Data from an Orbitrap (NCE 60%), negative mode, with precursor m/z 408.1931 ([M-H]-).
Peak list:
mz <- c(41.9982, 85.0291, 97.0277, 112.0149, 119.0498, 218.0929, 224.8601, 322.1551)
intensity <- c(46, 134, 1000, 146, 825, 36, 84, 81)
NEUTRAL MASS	409.2002
CANDIDATE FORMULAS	C23H27N3O4 (+0.5 ppm), C11H27F4N9OS (+2.0 ppm), C17H28N7O3P (+3.1 ppm), C13H28FN9O3S (-3.9 ppm); 45 CHNOPSFCl formulas within 5 ppm
FORMULA	C23H27N3O4
CLASS	Benzene and substituted derivatives / Phenoxyacetic acid derivatives
SMILES	Cc1ccc(Cn2nc(CCCc3ccc(OC(C)(C)C(=O)O)cc3)[nH]c2=O)cc1
